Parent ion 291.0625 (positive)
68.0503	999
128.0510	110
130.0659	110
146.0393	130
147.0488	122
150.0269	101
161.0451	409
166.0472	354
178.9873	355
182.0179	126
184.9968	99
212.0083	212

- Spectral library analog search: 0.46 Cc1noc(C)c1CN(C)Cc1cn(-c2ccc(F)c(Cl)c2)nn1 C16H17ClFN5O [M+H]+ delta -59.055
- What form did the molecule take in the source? [M+H]+
- What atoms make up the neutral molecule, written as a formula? C11H10ClF3N4
- Resolved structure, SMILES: Cn1cc(CNc2ccc(Cl)c(C(F)(F)F)c2)nn1
- What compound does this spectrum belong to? 4-chloro-N-[(1-methyl-1H-1,2,3-triazol-4-yl)methyl]-3-(trifluoromethyl)aniline
- Instrument: Bruker timsTOF Pro 2
- CE: 60 eV
- Collision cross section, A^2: 162.9
